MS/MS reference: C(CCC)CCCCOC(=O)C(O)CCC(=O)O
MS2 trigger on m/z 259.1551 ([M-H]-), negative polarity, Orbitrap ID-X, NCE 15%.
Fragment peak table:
85.0291 10.2 [C4H5O2-], 101.0240 23.5 [C4H5O3-], 129.0188 100.0 [C5H5O4-], 259.1542 16.6 [C13H23O5-]
